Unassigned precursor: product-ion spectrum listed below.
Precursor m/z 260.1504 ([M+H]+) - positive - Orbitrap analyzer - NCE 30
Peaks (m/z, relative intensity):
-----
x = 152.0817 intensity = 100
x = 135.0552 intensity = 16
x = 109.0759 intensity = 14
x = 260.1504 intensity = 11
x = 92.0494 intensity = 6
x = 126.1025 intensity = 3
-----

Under [M+H]+, neutral M equals 260.1504 - 1.0073 = 259.1431 Da.
For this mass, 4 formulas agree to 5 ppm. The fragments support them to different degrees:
C13H17N5O -0.7 ppm, 100%
C13H25NS2 +1.1 ppm, 0%
C8H17F4N5 +4.3 ppm, 0%
Assigning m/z 152.0817 as C7H10N3O+ works for C13H17N5O; the same peak has no subformula in C13H25NS2.
The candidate C13H17N5O wins on explained fragment intensity; error -0.7 ppm, RDBE 8.
Main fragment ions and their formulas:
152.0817 C7H10N3O+, loss of C6H8N2
135.0552 C7H7N2O+, loss of C6H11N3
126.1025 C6H12N3+, loss of C7H6N2O
109.0759 C6H9N2+, loss of C7H9N3O
92.0494 C6H6N+, loss of C7H12N4O
Rough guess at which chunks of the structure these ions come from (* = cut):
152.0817 *C(=O)Nc1c(C)nn(C)c1C
135.0552 *C(=O)NCc1cccnc1
126.1025 *Nc1c(C)nn(C)c1C
109.0759 *c1c(C)nn(C)c1C
The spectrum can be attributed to 1-[(pyridin-3-yl)methyl]-3-(1,3,5-trimethyl-1H-pyrazol-4-yl)urea, C13H17N5O, Cc1nn(C)c(C)c1NC(=O)NCc1cccnc1.
